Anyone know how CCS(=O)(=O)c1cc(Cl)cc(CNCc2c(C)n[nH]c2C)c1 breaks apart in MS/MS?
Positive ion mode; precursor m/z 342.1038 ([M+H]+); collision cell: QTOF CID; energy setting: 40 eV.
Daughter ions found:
+++ [> 30 %] | 109.0764
++ [5–30 %] | 82.0658; 97.0765; 217.0090
+ [≤ 5 %] | 188.9783
CCS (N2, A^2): 169.8
